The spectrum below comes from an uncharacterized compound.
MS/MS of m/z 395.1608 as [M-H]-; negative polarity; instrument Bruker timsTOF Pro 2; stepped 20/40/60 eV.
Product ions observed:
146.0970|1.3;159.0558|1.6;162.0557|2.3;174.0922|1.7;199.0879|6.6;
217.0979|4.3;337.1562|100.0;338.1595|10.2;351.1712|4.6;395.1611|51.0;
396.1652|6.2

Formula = C22H24N2O5
Smiles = Cc1ccc(N2CCCC2=O)c(C(=O)NCCc2ccc(OCC(=O)O)cc2)c1
